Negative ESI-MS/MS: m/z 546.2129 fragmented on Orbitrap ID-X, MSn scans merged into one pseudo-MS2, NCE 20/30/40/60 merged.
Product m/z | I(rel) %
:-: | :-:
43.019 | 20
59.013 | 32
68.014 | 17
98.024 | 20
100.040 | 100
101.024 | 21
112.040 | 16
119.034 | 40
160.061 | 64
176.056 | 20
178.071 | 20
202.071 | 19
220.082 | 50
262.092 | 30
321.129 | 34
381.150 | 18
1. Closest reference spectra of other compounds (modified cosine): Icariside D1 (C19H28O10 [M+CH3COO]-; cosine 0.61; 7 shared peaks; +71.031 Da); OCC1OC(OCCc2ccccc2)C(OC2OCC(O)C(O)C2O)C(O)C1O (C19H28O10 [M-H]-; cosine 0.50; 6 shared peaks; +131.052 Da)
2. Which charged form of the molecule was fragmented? [M+HCOO]-
3. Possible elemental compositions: C22H32F5NO6 (-0.6 ppm), C20H40NO9PS (-2.9 ppm), C18H35N3O13 (-4.6 ppm); 120 CHNOPSFCl formulas within 5 ppm
4. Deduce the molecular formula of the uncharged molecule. C18H35N3O13
5. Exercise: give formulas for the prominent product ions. 220.082 C8H14NO6-; 160.061 C6H10NO4-; 100.040 C4H6NO2-
6. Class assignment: Organooxygen compounds / Carbohydrates and carbohydrate conjugates
7. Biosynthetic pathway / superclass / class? Carbohydrates; Polyols; Amino cyclitols
8. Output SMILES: NC1C(OC2C(CO)OC(OC3C(CO)OC(O)C(N)C3O)C(N)C2O)OC(CO)C(O)C1O
9. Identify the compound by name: D-Glucosaminide
10. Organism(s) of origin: Mycosphaerella pinodes
